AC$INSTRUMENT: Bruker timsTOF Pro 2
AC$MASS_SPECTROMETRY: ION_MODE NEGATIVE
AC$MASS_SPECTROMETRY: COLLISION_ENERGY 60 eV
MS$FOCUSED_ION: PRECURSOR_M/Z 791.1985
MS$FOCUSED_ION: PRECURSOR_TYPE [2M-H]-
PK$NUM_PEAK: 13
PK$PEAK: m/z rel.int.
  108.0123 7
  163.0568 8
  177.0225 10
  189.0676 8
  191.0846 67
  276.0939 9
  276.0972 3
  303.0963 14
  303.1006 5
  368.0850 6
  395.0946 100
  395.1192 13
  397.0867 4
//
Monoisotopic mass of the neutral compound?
396.1023
Formula:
C17H21ClN4O3S
Top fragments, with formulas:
177.0225 C9H6ClN2-, 108.0123 C2H6NO2S-
Connectivity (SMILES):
C1(NS(=O)(=O)CC)CCN(C(=O)c2cnn(-c3ccc(Cl)cc3)c2)CC1
